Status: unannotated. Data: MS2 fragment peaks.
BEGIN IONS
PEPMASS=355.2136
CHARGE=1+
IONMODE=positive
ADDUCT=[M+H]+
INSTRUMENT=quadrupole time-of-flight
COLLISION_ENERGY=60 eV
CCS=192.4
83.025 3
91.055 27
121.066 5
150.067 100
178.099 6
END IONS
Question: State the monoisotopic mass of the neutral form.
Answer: 354.2056
Question: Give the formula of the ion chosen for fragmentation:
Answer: C20H27N4O2+
Question: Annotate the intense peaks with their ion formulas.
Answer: 178.099 C9H12N3O+, 150.067 C7H8N3O+, 91.055 C7H7+
Question: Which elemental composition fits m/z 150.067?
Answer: C7H8N3O+
Question: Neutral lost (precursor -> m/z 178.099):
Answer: C11H15NO
Question: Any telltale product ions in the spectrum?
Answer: 91.055 = benzyl/tropylium
Question: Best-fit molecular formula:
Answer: C20H26N4O2
Question: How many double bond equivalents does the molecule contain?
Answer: 10
Question: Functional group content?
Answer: methoxy, urea, benzene ring, pyrazole
Question: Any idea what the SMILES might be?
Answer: COc1ccccc1CN(C(=O)Nc1cc(C2CCC2)nn1C)C1CC1
